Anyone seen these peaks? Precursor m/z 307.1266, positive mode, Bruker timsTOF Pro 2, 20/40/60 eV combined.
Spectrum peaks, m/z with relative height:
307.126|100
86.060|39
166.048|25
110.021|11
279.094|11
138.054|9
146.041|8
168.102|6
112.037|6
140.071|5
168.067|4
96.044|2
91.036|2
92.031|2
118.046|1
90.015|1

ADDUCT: [M+H-CH3OH]+
CANDIDATE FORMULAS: C14H21F3N2O4 (+0.6 ppm), C15H25F2O4P (-0.9 ppm), C10H20F2N8OS (+1.9 ppm), C17H23FN2O2S (-2.6 ppm), C13H24F5O2P (+6.3 ppm); 51 CHNOPSFCl formulas within 10 ppm
FORMULA: C14H21F3N2O4
FRAGMENTS: 166.048 C6H7F3NO+; 110.021 C3H3F3N+; 86.060 C4H8NO+
GROUPS: amide, lactam, methoxy, morpholine, trifluoromethyl
SMILES: COCCC1COCCN1C(=O)C1CC(=O)N(CC(F)(F)F)C1
